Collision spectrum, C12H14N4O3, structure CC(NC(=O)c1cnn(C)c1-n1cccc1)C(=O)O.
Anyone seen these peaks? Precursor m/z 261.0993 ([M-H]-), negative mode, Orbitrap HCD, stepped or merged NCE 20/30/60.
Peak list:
**dominant (30-100%)** 66.0344 [C4H4N-] 261.0988 [C12H13N4O3-]
**intermediate (5-30%)** 41.9981 [CNO-] 64.0062 79.0297 [C4H3N2-] 97.0403 114.0192 [C4H4NO3-] 146.0719 [C8H8N3-]
**minor (0-5%)** 93.0453 [C5H5N2-] 150.0668 [C7H8N3O-]
